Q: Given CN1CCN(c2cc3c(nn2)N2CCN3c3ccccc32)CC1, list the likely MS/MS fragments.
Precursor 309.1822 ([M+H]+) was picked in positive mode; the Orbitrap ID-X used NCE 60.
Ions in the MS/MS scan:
Intense, > 30 %: 56.049 70.065 184.087 211.097 224.093
Moderate, 5–30 %: 42.034 58.065 99.091 170.071 197.082 238.108 309.182
